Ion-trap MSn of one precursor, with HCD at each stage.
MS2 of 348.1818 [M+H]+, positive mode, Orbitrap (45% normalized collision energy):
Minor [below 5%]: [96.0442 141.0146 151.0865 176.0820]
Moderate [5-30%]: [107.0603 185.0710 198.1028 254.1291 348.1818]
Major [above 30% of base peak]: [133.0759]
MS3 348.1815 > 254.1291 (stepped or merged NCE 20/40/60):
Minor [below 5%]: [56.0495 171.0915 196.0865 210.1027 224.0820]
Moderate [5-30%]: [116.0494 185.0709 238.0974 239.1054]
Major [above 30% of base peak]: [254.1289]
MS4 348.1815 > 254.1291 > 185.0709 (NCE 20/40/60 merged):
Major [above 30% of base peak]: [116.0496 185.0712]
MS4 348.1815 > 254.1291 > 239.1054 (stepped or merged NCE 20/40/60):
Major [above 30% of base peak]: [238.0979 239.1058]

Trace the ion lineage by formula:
C20H22N5O+ -(C5H6N2)-> C15H16N3O+ -(C4H7N)-> C11H9N2O+
C20H22N5O+ -(C5H6N2)-> C15H16N3O+ -(CH3)-> C14H13N3O+
Proposed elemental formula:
C20H21N5O
SMILES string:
CN(C(=O)c1cc(-c2ccccc2)nn1C)C1CN(c2ccccn2)C1
